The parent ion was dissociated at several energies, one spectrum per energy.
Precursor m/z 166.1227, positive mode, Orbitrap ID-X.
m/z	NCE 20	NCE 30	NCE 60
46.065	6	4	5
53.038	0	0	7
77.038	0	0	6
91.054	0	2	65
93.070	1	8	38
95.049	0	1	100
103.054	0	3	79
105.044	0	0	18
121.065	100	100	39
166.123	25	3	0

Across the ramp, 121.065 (C8H9O+) is the base peak at the low end and 95.049 (C6H7O+) at the high end.
ADDUCT: [M+H]+
FRAGMENTS: 121.065 C8H9O+, 103.054 C8H7+, 95.049 C6H7O+, 93.070 C7H9+, 91.054 C7H7+
FORMULA: C10H15NO
SMILES: CN(C)CCc1ccc(O)cc1
NAME: Hordenine
REPORTED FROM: Acacia holosericea, Acacia harpophylla and 36 more
